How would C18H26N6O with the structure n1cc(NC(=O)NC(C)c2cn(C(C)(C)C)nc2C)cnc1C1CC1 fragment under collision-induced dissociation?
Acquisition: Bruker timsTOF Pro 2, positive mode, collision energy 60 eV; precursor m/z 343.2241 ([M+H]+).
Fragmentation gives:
> 30 %: 109.076, 134.035, 162.066 | 5–30 %: 82.066, 83.060, 107.060, 108.056, 136.087 | ≤ 5 %: 79.029, 106.041
CCS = 191.1
